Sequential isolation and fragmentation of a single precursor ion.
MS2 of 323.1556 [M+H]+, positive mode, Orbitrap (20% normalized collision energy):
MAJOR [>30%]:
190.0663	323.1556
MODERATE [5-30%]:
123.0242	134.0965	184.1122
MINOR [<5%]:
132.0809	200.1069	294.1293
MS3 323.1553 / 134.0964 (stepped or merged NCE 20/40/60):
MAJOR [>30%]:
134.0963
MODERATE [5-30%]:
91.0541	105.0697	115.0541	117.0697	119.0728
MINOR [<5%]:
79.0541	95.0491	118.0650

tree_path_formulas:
C20H20FN2O+, minus C11H8FNO gives C9H12N+
formula: C20H19FN2O
smiles: C(=O)(NCC#CCN1CCc2ccccc2C1)c1cccc(F)c1
